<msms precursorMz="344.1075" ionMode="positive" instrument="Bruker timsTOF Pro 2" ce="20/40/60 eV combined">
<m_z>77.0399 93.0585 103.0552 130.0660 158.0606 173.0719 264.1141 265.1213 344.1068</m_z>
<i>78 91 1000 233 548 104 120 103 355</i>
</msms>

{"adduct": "[M+H]+", "neutral_mass": "343.0991", "candidate_formulas": "C12H20F3N3OS2 (+0.7 ppm), C15H11F2N7O (+2.6 ppm), C17H17N3O3S (+3.4 ppm), C9H21N5O5S2 (+5.3 ppm), C8H18ClF4N5O3 (-9.3 ppm); 77 CHNOPSFCl formulas within 10 ppm", "formula": "C17H17N3O3S", "fragments": "265.1213 C16H15N3O+, 264.1141 C16H14N3O+, 173.0719 C10H9N2O+, 158.0606 C10H8NO+, 130.0660 C9H8N+", "smiles": "c1ccc(CN(Cc2coc(-c3ccccc3)n2)S(C)(=O)=O)nc1"}
